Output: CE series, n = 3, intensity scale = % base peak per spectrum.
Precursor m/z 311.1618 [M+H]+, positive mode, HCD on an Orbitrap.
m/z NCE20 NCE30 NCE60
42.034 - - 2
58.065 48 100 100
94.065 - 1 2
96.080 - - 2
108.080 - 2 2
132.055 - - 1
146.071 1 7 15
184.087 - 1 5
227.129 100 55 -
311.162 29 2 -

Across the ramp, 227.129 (C13H15N4+) is the base peak at the low end and 58.065 (C3H8N+) at the high end.
{"formula": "C16H18N6O", "smiles": "Cc1nnc(CN2CC3CN(c4ccc(C#N)cn4)CC3C2)o1"}
